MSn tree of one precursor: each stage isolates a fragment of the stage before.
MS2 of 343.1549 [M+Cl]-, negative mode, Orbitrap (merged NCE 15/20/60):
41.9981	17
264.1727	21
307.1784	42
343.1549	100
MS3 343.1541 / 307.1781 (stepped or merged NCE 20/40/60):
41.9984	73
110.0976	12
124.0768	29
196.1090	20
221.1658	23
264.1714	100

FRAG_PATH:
C15H24ClN4O3-, minus ClH gives C15H23N4O3-
- What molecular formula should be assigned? C15H24N4O3
- 2D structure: CC(C)(C)n1cc(CNC(=O)NCC2CCC2)c(=O)[nH]c1=O
